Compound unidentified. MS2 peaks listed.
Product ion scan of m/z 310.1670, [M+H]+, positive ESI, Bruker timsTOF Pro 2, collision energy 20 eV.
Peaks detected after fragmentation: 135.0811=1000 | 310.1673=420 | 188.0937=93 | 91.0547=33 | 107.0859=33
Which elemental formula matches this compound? C17H19N5O
Best-matching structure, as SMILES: CCOc1ccccc1CNc1ncnc2c1ncn2C1CC1
